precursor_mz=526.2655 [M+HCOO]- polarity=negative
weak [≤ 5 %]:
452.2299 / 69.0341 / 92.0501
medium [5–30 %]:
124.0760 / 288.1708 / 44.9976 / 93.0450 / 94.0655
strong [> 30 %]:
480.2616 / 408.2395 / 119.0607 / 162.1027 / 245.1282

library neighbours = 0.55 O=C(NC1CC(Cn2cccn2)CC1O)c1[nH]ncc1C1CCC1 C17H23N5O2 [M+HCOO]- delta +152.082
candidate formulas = C18H40Cl2F3N7 (-0.3 ppm), C26H35N5O4 (-3.3 ppm), C29H39NO3S (+4.6 ppm); 55 CHNOPSFCl formulas within 5 ppm
formula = C26H35N5O4
fragments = 288.1708 C16H22N3O2-, 245.1282 C14H17N2O2-, 162.1027 C9H12N3-, 124.0760 C7H10NO-, 119.0607 C7H7N2-, 94.0655 C6H8N-, 93.0450 C5H5N2-, 44.9976 CHO2-
smiles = CCOC(=O)c1[nH]c(C)c(C(=O)N2CCC(CC(=O)N3CCN(c4ccccn4)CC3)CC2)c1C
instrument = Orbitrap ID-X
collision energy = NCE 15/20/60 merged
